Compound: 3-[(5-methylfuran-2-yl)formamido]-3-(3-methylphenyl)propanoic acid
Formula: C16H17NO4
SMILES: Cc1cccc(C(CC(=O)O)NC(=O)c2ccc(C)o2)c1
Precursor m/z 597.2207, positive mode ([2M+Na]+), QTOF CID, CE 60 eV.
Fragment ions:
{"Mz": [190.0970, 148.0367, 145.0673, 144.0459, 134.1082, 133.1004, 126.0554, 121.0654, 109.0293], "i": [27, 67, 30, 41, 34, 100, 65, 82, 41], "label": ["", "C6H7NNaO2+", "C10H9O+", "C9H6NO+", "", "", "C6H8NO2+", "C8H9O+", "C6H5O2+"]}
Ion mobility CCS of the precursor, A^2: 249.7
